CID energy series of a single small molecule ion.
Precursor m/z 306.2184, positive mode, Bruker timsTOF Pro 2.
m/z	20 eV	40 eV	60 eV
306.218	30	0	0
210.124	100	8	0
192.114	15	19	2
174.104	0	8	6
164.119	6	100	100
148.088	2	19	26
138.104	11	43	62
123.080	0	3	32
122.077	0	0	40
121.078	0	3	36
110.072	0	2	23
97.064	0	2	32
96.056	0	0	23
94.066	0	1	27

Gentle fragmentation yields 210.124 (C10H16N3O2+) as the main ion, while stronger fragmentation makes 164.119 (C9H14N3+) the main ion.
Q: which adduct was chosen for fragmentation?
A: [M+H]+
Q: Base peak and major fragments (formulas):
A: 210.124 C10H16N3O2+, 192.114 C10H14N3O+, 164.119 C9H14N3+, 148.088 C8H10N3+, 138.104 C7H12N3+, 123.080 C8H11O+, 121.078 C7H9N2+, 110.072 C5H8N3+
Q: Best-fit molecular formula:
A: C17H27N3O2
Q: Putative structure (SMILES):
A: C(=O)(Nc1[nH]nc(C2CC2)c1C)C(C)OC1CCCC(C)C1
